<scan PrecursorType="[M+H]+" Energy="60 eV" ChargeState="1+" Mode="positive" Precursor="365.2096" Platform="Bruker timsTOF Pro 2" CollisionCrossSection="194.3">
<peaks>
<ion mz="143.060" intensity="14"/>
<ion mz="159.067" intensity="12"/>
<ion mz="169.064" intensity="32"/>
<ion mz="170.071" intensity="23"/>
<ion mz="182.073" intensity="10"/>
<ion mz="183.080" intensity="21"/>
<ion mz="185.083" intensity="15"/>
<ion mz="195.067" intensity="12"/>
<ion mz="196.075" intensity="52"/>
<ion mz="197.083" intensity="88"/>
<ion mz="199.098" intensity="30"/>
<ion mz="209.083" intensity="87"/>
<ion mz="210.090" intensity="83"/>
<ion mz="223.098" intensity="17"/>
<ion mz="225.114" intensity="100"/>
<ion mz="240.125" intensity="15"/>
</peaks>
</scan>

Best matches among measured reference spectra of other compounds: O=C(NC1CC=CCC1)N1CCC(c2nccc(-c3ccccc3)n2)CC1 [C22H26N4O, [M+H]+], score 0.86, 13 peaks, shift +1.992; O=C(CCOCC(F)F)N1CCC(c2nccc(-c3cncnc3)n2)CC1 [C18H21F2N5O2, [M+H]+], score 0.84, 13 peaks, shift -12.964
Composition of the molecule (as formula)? C20H24N6O
Fragmentation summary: 225.114 C13H13N4+, 209.083 C12H9N4+, 197.083 C11H9N4+
Annotation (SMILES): O=C(NC1CC=CCC1)N1CCC(c2nccc(-c3cncnc3)n2)CC1
